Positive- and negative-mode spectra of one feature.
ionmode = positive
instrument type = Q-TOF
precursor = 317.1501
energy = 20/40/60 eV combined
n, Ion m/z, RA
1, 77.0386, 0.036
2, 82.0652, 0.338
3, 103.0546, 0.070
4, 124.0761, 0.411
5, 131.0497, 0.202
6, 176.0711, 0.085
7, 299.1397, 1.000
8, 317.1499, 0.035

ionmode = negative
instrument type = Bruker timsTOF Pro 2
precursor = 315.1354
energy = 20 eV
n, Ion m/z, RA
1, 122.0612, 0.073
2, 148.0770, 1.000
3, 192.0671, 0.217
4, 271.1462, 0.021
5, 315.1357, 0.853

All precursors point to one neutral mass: 316.1428 from 317.1501 as [M+H]+, 316.1427 from 315.1354 as [M-H]-.
Give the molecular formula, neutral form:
C17H20N2O4
Product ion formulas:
from the [M-H]- precursor, 192.0671 C10H10NO3-, 148.0770 C9H10NO-, 122.0612 C7H8NO-
Name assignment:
4-(2-{[1-(3,5-dimethyl-1,2-oxazol-4-yl)ethyl]carbamoyl}ethyl)benzoic acid
Structure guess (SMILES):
Cc1noc(C)c1C(C)NC(=O)CCc1ccc(C(=O)O)cc1
